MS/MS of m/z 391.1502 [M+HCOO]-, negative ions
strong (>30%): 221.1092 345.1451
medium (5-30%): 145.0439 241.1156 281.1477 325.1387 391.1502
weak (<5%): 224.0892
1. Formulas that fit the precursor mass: C11H25ClF2N6S (+0.6 ppm), C16H24F2N2O2S (-1.9 ppm), C21H24ClFO (+5.9 ppm), C11H19F5N6O (-5.9 ppm); 67 CHNOPSFCl formulas within 10 ppm
2. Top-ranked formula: C16H24F2N2O2S
3. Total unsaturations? 5
4. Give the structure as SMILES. CC(CS(C)=O)NC(=O)NC(c1ccc(F)cc1F)C(C)(C)C
5. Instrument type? Bruker timsTOF Pro 2
6. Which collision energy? stepped 20/40/60 eV
7. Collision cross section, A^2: 189.4
